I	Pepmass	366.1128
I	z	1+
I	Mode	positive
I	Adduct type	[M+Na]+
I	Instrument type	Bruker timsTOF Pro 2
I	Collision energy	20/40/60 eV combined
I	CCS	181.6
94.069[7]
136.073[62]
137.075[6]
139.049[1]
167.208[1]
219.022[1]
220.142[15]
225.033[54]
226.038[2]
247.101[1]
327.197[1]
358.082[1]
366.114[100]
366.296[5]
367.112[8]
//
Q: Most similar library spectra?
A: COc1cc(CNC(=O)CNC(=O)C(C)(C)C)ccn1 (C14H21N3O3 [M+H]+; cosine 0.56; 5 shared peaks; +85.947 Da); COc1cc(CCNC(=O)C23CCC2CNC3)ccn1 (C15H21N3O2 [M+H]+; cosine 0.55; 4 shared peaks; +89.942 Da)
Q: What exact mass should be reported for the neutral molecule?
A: 343.1231
Q: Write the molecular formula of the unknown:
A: C16H19F2NO5
Q: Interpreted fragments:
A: 136.073 C6H11NNaO+
Q: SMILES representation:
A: CC(Oc1ccc(F)c(F)c1)C(=O)N(CC(=O)O)C1CCOCC1
